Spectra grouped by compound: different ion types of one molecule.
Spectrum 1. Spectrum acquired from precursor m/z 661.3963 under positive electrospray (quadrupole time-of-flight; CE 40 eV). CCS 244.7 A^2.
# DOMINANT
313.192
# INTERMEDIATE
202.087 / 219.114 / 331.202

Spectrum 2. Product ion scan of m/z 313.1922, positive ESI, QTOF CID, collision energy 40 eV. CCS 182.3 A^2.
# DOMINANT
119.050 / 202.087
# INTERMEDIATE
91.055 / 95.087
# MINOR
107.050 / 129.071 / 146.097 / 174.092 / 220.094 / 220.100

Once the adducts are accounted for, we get 330.1945 from 661.3963 as [2M+H]+, 330.1955 from 313.1922 as [M+H-H2O]+.
Provide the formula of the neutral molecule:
C19H26N2O3
Label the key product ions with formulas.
from the [2M+H]+ precursor, 331.202 C19H27N2O3+, 313.192 C19H25N2O2+, 219.114 C12H15N2O2+, 202.087 C12H12NO2+
Assigned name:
N-[(1-hydroxycyclohexyl)methyl]-3-[(2-oxopyrrolidin-1-yl)methyl]benzamide
Molecular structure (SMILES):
O=C(NCC1(O)CCCCC1)c1cccc(CN2CCCC2=O)c1
